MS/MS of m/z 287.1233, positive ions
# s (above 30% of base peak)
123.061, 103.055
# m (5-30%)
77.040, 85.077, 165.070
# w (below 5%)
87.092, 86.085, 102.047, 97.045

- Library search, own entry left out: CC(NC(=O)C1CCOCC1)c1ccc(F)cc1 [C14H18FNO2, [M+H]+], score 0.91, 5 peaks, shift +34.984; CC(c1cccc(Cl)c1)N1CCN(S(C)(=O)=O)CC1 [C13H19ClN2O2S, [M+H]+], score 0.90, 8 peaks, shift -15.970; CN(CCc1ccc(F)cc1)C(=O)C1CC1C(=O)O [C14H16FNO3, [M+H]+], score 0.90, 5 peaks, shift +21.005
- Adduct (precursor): [M+H]+
- What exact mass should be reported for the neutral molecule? 286.1151
- Possible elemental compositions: C7H19ClN6O4 (+1.4 ppm), C13H19FN2O2S (+3.1 ppm), C11H23ClO6 (-8.0 ppm); 32 CHNOPSFCl formulas within 10 ppm
- Which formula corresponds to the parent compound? C13H19FN2O2S
- Main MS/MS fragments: 123.061 C8H8F+; 103.055 C8H7+; 85.077 C4H9N2+
- Substructure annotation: tertiary amine, sulfonamide, benzene ring, piperazine, aryl fluoride
- Connectivity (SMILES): CC(c1ccc(F)cc1)N1CCN(S(C)(=O)=O)CC1
- Which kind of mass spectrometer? Bruker timsTOF Pro 2
- Which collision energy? 40 eV
- Collision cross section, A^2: 160.8
